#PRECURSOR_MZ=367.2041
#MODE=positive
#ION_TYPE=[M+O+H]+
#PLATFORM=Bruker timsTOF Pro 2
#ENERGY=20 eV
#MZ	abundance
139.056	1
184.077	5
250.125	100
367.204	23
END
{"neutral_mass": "350.2006", "formula": "C19H27FN2O3", "fragments": "250.125 C14H17FNO2+; 184.077 C9H11FNO2+", "smiles": "COC1CCN(C2CCCC2NC(=O)COc2cc(C)ccc2F)C1"}
